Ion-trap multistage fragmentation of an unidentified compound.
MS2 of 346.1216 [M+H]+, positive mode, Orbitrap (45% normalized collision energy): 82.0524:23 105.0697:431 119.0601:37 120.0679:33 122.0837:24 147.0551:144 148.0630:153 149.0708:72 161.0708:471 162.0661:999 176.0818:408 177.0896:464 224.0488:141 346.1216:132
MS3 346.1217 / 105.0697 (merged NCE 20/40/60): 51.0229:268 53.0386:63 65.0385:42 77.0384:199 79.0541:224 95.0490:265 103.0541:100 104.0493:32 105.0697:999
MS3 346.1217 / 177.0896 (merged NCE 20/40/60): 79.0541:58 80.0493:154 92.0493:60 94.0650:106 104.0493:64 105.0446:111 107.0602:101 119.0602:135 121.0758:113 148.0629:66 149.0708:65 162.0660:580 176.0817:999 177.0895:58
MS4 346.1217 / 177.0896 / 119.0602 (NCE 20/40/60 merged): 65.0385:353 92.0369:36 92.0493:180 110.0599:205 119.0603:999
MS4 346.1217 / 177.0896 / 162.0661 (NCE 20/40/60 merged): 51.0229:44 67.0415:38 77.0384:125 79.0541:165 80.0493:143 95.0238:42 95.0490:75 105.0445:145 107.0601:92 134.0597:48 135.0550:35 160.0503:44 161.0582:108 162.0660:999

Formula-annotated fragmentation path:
C17H20N3O3S+, minus C9H11N3O3S gives C8H9+
C17H20N3O3S+, minus C8H9O2S gives C9H11N3O+, minus C2H4NO gives C7H7N2+
C17H20N3O3S+, minus C8H9O2S gives C9H11N3O+, minus CH3 gives C8H8N3O+
Formula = C17H19N3O3S
Smiles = Cc1cccc(CS(=O)(=O)NCc2ccc(-c3ccnn3C)o2)c1
